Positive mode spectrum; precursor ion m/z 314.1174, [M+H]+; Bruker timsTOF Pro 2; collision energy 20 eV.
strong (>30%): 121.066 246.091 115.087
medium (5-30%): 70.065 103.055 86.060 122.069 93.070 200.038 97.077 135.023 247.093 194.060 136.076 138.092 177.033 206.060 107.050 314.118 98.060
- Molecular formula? C13H19N3O4S
- SMILES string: O=C1CCN(S(=O)(=O)N2CCCC2c2ccco2)CCN1
